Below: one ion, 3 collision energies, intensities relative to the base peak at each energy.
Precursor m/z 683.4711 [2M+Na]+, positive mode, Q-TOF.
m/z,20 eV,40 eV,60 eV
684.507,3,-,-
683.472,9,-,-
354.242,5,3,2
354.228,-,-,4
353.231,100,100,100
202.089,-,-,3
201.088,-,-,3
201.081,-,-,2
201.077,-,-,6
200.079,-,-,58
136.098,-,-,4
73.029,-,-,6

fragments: 353.231 C19H30N4NaO+, 200.079 C9H11N3NaO+
formula: C19H30N4O
smiles: O=C(NCc1cn2c(n1)CCCC2)N(CC1CC1)C1CCCCC1
name: 1-cyclohexyl-1-(cyclopropylmethyl)-3-({5H,6H,7H,8H-imidazo[1,2-a]pyridin-2-yl}methyl)urea
